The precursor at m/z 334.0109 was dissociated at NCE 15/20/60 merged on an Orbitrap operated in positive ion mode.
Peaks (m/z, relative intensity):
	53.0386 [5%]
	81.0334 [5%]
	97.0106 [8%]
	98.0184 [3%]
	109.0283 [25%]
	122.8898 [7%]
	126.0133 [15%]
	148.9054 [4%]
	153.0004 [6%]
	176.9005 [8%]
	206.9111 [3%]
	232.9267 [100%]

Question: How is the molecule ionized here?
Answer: [M+H]+
Question: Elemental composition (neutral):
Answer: C12H16BrNO3S
Question: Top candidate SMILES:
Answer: O1CCOc2c(Br)sc(CNCC3CCOC3)c21
